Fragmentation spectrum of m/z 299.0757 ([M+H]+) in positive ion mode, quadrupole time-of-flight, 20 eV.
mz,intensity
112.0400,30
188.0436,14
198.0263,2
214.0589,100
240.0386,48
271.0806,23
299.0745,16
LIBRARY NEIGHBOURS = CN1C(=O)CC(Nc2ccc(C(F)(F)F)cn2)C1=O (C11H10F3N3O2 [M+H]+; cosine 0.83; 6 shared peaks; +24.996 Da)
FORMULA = C12H9F3N4O2
FRAGMENTS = 271.0806 C11H10F3N4O+; 240.0386 C10H5F3N3O+; 214.0589 C9H7F3N3+; 188.0436 C7H5F3N3+; 112.0400 C5H6NO2+
SMILES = CN1C(=O)CC(Nc2ccc(C(F)(F)F)c(C#N)n2)C1=O
